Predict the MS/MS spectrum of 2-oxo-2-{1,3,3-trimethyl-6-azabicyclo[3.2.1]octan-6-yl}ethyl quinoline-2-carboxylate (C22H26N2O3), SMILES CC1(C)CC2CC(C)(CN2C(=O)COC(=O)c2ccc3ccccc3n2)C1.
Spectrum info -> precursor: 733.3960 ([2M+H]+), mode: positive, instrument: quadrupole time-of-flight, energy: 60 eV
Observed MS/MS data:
{72.0461, 3}
{96.0792, 5}
{128.0494, 16}
{135.1185, 3}
{152.1439, 3}
{156.0449, 30}
{166.1593, 29}
{186.0465, 5}
{194.1558, 31}
{214.0536, 3}
{367.2016, 100}
Ion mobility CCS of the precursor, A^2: 270.4
